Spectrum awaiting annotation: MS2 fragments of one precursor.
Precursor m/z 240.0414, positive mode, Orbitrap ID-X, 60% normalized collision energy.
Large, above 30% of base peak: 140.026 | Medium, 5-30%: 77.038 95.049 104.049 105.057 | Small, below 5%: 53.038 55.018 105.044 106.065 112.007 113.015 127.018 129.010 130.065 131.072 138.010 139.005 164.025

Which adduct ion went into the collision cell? [M+H]+
Composition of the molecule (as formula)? C11H10ClNO3
Identify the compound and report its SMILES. O=C(O)C1CC(=O)N(c2ccccc2Cl)C1
